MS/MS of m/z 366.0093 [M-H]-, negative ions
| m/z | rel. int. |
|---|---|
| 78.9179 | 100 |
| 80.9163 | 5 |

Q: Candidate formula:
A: C14H14BrN3O4
Q: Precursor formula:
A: C14H13BrN3O4-
Q: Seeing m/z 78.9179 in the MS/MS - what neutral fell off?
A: C14H13N3O4
Q: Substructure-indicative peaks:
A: 78.9179 = bromide
Q: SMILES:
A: Cc1nc(C(C)(C)NC(=O)c2cc(Br)cc(C(=O)O)c2)no1
Q: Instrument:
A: Bruker timsTOF Pro 2
Q: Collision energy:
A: 40 eV
Q: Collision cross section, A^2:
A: 196.5
